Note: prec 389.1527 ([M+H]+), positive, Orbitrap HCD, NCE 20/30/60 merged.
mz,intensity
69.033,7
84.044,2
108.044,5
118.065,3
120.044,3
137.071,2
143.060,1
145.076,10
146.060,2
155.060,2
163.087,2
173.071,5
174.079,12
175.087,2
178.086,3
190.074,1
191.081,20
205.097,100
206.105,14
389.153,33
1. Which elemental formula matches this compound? C20H24N2O4S
2. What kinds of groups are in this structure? lactam, methoxy, aniline nitrogen, sulfonamide, benzene ring
3. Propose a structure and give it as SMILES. COc1ccc(NS(=O)(=O)c2c(C)cc(C)cc2C)cc1N1CCCC1=O
